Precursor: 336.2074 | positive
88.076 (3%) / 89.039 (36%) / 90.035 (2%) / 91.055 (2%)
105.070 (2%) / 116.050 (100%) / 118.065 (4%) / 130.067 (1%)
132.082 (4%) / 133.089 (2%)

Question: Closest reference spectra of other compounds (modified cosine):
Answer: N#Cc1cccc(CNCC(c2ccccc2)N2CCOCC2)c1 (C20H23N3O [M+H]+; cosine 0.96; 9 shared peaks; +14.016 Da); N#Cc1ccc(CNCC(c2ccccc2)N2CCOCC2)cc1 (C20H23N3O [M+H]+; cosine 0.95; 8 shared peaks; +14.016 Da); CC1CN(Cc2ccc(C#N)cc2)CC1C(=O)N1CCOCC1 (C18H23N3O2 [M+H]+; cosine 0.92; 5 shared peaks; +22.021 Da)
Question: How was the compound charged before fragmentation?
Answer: [M+H]+
Question: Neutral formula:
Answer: C21H25N3O
Question: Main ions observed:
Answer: 132.082 C9H10N+; 116.050 C8H6N+; 89.039 C7H5+
Question: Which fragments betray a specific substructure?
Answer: 91.055 = benzyl/tropylium
Question: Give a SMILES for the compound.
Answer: Cc1cccc(C(CNCc2cccc(C#N)c2)N2CCOCC2)c1
Question: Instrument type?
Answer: Bruker timsTOF Pro 2
Question: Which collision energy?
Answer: 60 eV
Question: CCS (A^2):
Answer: 182.8
